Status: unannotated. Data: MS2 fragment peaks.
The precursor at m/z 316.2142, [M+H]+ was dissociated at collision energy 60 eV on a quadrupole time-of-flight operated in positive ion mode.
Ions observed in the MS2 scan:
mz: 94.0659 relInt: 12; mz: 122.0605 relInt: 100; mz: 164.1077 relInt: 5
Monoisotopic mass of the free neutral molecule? 315.2059. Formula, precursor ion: C17H26N5O+. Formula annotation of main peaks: 164.1077 C10H14NO+, 122.0605 C7H8NO+, 94.0659 C6H8N+. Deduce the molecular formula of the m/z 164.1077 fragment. C10H14NO+. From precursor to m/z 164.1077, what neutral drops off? C7H12N4. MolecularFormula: C17H25N5O. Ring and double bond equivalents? 8. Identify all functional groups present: amide. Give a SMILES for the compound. Cc1cc(C(=O)NCCc2nncn2C2CC2)c(C)n1C(C)C. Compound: N-[2-(4-cyclopropyl-4H-1,2,4-triazol-3-yl)ethyl]-2,5-dimethyl-1-(propan-2-yl)-1H-pyrrole-3-carboxamide.
